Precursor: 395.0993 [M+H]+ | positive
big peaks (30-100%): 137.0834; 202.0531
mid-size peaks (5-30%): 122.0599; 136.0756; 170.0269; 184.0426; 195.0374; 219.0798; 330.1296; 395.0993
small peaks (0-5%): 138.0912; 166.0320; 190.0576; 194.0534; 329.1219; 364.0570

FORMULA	C14H17F3N4O4S
SMILES	CNC(=O)C1CCS(=O)(=O)C12CN(C(=O)c1n[nH]c(C(F)(F)F)c1C)C2
INSTRUMENT	Orbitrap ID-X
COLLISION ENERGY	NCE 20%
